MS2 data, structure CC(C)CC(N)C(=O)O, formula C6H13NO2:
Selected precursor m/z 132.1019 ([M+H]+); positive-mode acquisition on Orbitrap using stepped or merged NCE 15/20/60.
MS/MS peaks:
#Product m/z	rel. int.	Annotation
41.0385	0.07	C3H5+
43.0542	0.08	C3H7+
44.0494	0.18	C2H6N+
86.0962	1.00	C5H12N+
132.1019	0.06	C6H14NO2+
